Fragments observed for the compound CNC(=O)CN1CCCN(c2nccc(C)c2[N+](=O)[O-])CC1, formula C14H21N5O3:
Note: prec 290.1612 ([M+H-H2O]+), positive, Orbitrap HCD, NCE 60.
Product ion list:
strong (>30%): 44.0494 [C2H6N+] 56.0493 [C3H6N+] 70.0649 [C4H8N+] 72.0442 [C3H6NO+] 134.0712 [C7H8N3+] 148.0869 [C8H10N3+] 159.0789 [C9H9N3+] 160.0868 [C9H10N3+] 172.0870 [C10H10N3+] 174.1026 [C10H12N3+] 176.0819 [C9H10N3O+] 184.0870 [C11H10N3+] 186.1026 [C11H12N3+] 215.1293 [C12H15N4+]
medium (5-30%): 42.0338 [C2H4N+] 92.0492 [C6H6N+] 101.0707 [C4H9N2O+] 135.0914 [C8H11N2+] 146.0711 [C8H8N3+] 201.1135 [C11H13N4+]
